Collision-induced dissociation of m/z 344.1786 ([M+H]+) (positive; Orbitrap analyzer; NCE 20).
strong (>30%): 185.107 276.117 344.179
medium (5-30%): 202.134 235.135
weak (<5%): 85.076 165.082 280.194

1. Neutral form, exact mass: 343.1718
2. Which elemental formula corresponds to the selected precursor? C19H26N3OS+
3. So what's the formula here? C19H25N3OS
4. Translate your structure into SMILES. Cn1cc(-c2ccc(CCNC(=O)CSC3CCCC3)cc2)cn1
